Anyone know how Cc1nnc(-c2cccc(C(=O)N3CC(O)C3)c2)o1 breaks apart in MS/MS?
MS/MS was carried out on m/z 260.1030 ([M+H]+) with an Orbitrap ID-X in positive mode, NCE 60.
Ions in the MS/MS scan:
81.033   14, 90.034   100 "C6H4N+", 105.034   17 "C7H5O+", 118.029   40 "C7H4NO+", 136.039   23, 146.024   17, 159.055   35 "C9H7N2O+", 187.051   25 "C10H7N2O2+"
